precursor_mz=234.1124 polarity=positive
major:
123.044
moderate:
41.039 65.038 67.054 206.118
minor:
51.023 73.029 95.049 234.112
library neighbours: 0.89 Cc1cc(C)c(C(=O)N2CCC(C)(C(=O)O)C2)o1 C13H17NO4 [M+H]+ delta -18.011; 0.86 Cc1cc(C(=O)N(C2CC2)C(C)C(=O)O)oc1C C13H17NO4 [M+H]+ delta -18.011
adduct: [M+H-H2O]+
candidate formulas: C13H17NO4 (-0.3 ppm), C11H19F2NOS (+0.6 ppm), C8H18ClN5O2 (+3.1 ppm), C10H18FNO5 (-4.8 ppm); 5 CHNOPSFCl formulas within 5 ppm
formula: C13H17NO4
fragments: 206.118 C12H16NO2+; 123.044 C7H7O2+; 67.054 C5H7+; 65.038 C5H5+; 41.039 C3H5+
smiles: Cc1cc(C)c(C(=O)N2CCCCC2C(=O)O)o1
instrument: Orbitrap ID-X, MSn scans merged into one pseudo-MS2
collision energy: stepped or merged NCE 20/30/40/60
